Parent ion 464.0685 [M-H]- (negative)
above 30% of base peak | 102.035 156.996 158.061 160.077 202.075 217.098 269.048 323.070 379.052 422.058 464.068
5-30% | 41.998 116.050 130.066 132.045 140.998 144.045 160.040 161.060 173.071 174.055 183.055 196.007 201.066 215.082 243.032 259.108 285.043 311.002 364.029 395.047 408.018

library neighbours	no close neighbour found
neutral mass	465.0761
formula	C20H20ClN3O6S
neutral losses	C2H2O (ketene) to 422.058
smiles	COc1ccc(Cl)cc1NS(=O)(=O)c1cc(-c2c(C)noc2NC(C)=O)ccc1OC
name	N-(4-{3-[(5-CHLORO-2-METHOXYPHENYL)SULFAMOYL]-4-METHOXYPHENYL}-3-METHYL-1,2-OXAZOL-5-YL)ACETAMIDE
instrument	Orbitrap ID-X, MSn scans merged into one pseudo-MS2
collision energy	merged NCE 20/30/40/60
